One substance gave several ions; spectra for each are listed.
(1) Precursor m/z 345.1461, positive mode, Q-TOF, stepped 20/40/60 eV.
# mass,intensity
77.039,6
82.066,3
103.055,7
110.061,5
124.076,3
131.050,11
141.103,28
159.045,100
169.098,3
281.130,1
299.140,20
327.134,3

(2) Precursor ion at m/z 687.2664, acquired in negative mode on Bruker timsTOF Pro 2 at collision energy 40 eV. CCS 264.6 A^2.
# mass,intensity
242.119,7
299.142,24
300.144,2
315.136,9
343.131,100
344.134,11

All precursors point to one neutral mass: 344.1388 from 345.1461 as [M+H]+; 344.1368 from 687.2664 as [2M-H]-.
Formula	C18H20N2O5
Fragments	from the [M+H]+ precursor, 299.140 C17H19N2O3+, 159.045 C10H7O2+, 141.103 C7H13N2O+, 131.050 C9H7O+, 103.055 C8H7+
Smiles	CNC(=O)C1CCC(C(=O)O)N(C(=O)c2coc3c(C)cccc23)C1
Name	(2S,5S)-1-(7-methyl-1-benzofuran-3-carbonyl)-5-(methylcarbamoyl)piperidine-2-carboxylic acid
